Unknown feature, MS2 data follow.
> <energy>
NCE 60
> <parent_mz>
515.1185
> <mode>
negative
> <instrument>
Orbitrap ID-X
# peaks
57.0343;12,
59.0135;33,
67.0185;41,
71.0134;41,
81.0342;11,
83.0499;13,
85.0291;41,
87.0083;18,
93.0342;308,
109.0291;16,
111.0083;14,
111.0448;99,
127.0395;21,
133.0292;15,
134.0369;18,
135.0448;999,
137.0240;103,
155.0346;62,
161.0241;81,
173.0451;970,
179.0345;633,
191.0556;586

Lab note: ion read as [M-H]-, so M = 515.1185 + 1.0073 = 516.1258 Da.
At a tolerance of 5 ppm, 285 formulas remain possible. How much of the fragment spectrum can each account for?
C20H24F4O11 +0.6 ppm, 100%
C22H16N10O6 +0.7 ppm, 100%
C25H24O12 -1.9 ppm, 100%
Equal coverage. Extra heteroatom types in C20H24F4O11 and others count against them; C25H24O12 stands (-1.9 ppm, RDBE 14).
Assign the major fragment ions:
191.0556 C7H11O6-, loss of C18H12O6; quinate
179.0345 C9H7O4-, loss of C16H16O8; caffeate
173.0451 C7H9O5-, loss of C18H14O7
137.0240 C7H5O3-, loss of C18H18O9
135.0448 C8H7O2-, loss of C17H16O10
111.0448 C6H7O2-, loss of C19H16O10
93.0342 C6H5O-, loss of C19H18O11
Structural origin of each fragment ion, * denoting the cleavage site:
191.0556 *OC1CC(O)(C(=O)O)CC(O)C1O*
Everything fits O=C(C=Cc1ccc(O)c(O)c1)OC1CC(O)(C(=O)O)CC(O)C1OC(=O)C=Cc1ccc(O)c(O)c1, a C25H24O12 molecule.
